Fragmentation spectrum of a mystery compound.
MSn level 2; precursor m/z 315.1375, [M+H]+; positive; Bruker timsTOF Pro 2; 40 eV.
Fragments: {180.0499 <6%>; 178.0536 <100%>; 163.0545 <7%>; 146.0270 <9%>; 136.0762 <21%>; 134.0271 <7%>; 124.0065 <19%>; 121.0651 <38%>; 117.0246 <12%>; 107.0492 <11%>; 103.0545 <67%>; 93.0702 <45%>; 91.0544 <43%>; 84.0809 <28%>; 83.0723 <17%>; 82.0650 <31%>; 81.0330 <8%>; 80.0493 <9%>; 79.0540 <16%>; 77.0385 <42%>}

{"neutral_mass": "314.1300", "precursor_ion": "C14H23N2O4S+", "fragments": "178.0536 C6H12NO3S+, 103.0545 C8H7+, 93.0702 C7H9+, 91.0544 C7H7+, 77.0385 C6H5+", "diagnostic_ions": "84.0809 = tetrahydropyridinium (piperidine type)", "formula": "C14H22N2O4S", "rdbe": "5", "groups": "methoxy; sulfonamide; piperidine; pyrrolidine; furan", "smiles": "C1CCC(OC)CN1S(=O)(=O)N1CCCC1c1ccco1", "name": "1-{[2-(furan-2-yl)pyrrolidin-1-yl]sulfonyl}-3-methoxypiperidine"}
